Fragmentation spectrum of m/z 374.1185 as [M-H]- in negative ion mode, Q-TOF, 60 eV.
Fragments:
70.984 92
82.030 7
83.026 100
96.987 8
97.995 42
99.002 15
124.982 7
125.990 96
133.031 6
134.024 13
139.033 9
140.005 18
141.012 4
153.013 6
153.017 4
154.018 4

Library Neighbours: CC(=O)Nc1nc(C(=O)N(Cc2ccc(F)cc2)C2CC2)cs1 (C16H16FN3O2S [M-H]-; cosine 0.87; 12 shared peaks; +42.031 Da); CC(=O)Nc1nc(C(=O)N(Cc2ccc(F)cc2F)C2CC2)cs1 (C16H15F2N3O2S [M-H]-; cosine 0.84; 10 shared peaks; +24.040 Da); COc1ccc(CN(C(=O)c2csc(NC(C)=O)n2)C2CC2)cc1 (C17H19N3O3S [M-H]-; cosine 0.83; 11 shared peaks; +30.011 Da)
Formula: C18H21N3O4S
Groups: amide; methoxy; benzene ring; thiazole
Smiles: COc1ccc(CN(C(=O)c2csc(NC(C)=O)n2)C2CC2)c(OC)c1
Name: N-cyclopropyl-N-[(2,4-dimethoxyphenyl)methyl]-2-acetamido-1,3-thiazole-4-carboxamide
